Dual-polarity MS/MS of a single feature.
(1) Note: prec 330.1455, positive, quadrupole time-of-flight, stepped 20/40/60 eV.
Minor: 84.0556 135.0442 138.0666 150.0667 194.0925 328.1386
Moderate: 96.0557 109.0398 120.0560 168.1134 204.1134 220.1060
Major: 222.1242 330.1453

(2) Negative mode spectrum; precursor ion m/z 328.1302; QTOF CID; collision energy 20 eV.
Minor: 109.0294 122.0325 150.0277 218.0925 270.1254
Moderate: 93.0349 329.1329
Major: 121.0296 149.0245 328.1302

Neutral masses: 329.1382 from 330.1455 as [M+H]+; 329.1375 from 328.1302 as [M-H]-.
What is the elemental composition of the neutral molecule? C17H19N3O4. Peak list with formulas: from the [M-H]- precursor, 149.0245 C8H5O3-, 121.0296 C7H5O2-, 93.0349 C6H5O-. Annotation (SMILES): C(=O)(Nc1ccnn1CC1CCOC1)C1COc2ccccc2O1.
